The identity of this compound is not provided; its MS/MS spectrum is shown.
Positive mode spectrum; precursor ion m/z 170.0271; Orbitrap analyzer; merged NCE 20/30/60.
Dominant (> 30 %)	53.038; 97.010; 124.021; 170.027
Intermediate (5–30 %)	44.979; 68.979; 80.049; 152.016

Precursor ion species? [M+H]+. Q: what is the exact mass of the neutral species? 169.0197. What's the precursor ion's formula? C7H8NO2S+. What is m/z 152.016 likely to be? C7H6NOS+. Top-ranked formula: C7H7NO2S. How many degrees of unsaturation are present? 5. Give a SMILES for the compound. O=C(O)c1ncsc1C1CC1.
